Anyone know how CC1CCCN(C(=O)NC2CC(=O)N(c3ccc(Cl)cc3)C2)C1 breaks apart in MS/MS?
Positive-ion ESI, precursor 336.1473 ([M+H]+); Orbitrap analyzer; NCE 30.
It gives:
# m/e, height
83.0851, 2
100.1116, 8
126.0909, 17
135.0549, 2
143.1176, 61
194.0366, 100
336.1481, 5
